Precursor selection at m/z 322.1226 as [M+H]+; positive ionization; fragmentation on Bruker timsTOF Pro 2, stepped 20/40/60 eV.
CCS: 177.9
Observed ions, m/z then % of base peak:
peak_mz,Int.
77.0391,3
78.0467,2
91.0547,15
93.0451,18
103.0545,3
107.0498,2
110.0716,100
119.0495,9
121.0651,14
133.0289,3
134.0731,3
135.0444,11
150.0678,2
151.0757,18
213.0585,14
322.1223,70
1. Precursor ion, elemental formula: C15H20N3O3S+
2. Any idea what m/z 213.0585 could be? C10H13O3S+
3. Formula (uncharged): C15H19N3O3S
4. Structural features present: methoxy; aniline nitrogen; benzene ring; pyrimidine
5. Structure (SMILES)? COc1cc(C(C)Nc2nccc(C)n2)ccc1S(C)(=O)=O
6. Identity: N-[1-(4-methanesulfonyl-3-methoxyphenyl)ethyl]-4-methylpyrimidin-2-amine
